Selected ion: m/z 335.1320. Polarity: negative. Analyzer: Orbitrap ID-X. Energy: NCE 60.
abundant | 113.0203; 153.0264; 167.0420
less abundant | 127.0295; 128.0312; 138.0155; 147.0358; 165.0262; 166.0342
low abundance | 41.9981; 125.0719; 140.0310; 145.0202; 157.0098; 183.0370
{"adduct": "[M-H]-", "precursor_ion": "C16H17F2N4O2-", "diagnostic_ions": "41.9981 = cyanate", "formula": "C16H18F2N4O2", "smiles": "CC(=O)N1CCC(NC(=O)Cn2cnc3cc(F)c(F)cc32)CC1"}
